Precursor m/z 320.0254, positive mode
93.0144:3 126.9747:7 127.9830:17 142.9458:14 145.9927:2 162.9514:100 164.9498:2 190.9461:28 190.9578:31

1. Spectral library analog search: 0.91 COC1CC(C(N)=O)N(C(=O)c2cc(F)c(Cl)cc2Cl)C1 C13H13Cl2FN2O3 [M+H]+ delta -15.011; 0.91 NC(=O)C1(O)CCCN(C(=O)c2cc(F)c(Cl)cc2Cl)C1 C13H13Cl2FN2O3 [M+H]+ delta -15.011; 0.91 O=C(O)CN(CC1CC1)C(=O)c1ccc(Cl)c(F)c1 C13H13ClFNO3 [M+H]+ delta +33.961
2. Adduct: [M+H]+
3. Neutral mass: 319.0178
4. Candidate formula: C13H12Cl2FNO3
5. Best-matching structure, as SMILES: CC1(C(=O)O)CCN(C(=O)c2cc(F)c(Cl)cc2Cl)C1
6. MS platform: Bruker timsTOF Pro 2
7. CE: 60 eV
8. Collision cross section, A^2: 165.5
